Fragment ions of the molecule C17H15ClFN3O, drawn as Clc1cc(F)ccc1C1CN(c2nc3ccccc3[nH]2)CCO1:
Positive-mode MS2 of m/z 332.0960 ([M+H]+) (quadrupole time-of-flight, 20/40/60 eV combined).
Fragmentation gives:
(92.050, 4%) (118.054, 5%) (119.061, 12%) (133.066, 12%) (160.088, 25%) (225.083, 3%) (251.086, 5%) (252.094, 20%) (288.070, 4%) (332.098, 100%)
Ion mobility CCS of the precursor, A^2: 175.1
